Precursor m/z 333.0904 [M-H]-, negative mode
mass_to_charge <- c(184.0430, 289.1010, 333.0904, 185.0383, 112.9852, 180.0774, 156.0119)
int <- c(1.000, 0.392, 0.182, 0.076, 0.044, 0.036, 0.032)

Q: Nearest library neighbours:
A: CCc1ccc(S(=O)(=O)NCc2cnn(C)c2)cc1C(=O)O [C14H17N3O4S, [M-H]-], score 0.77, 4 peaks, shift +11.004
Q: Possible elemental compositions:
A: C17H11FN6O (-0.5 ppm), C12H22F3O3PS (-0.8 ppm), C16H18N2O4S (-3.1 ppm), C13H20Cl2N4O2 (+4.0 ppm); 43 CHNOPSFCl formulas within 5 ppm
Q: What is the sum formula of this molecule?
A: C16H18N2O4S
Q: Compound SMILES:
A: CCc1ccc(S(=O)(=O)NC(C)c2cccnc2)cc1C(=O)O
Q: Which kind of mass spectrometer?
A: Orbitrap ID-X
Q: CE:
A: NCE 20%
